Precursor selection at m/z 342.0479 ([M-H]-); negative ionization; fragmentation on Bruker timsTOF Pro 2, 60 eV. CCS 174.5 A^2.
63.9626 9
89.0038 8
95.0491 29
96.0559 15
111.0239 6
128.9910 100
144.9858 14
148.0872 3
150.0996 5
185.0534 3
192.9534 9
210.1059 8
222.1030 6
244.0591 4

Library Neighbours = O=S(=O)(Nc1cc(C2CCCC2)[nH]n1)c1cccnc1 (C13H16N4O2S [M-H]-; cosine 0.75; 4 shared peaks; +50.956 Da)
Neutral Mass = 343.0558
Candidate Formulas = C7H14F4N3O6P (-1.3 ppm), C14H15ClFN3O2S (-1.7 ppm), C16H16Cl2FNO2 (+2.8 ppm), C22H11ClFN (-3.6 ppm); 101 CHNOPSFCl formulas within 10 ppm
Formula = C14H15ClFN3O2S
Fragments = 192.9534 C6H3ClFO2S-; 148.0872 C8H10N3-; 128.9910 C6H3ClF-; 96.0559 C4H6N3-; 63.9626 O2S-
Rdbe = 8
Smiles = C1CCc2nnc(CS(=O)(=O)c3ccc(F)c(Cl)c3)n2CC1
